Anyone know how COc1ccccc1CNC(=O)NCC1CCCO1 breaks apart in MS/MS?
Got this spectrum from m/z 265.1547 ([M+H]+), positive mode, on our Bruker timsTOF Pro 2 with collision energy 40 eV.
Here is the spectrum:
Strong (> 30 %) | 85.065 [C5H9O+] 91.054 [C7H7+] 121.065 [C8H9O+]
Medium (5–30 %) | 67.054 [C5H7+] 84.081 [C5H10N+] 93.070 [C7H9+] 102.092 [C5H12NO+]
Weak (≤ 5 %) | 65.039 [C5H5+]
CCS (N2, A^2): 158.5
